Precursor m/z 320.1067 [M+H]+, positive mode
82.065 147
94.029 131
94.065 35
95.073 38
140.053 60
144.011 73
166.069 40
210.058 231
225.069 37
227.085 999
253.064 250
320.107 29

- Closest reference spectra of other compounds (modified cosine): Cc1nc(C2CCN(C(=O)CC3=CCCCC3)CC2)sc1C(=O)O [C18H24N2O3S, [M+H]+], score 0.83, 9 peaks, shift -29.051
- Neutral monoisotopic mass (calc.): 319.0991
- Which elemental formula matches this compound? C15H17N3O3S
- SMILES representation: Cc1nc(C2CCN(C(=O)c3ccc[nH]3)CC2)sc1C(=O)O
- Name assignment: 4-methyl-2-[1-(1H-pyrrole-2-carbonyl)piperidin-4-yl]-1,3-thiazole-5-carboxylic acid
- Instrument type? Orbitrap ID-X
- Energy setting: NCE 20/30/60 merged
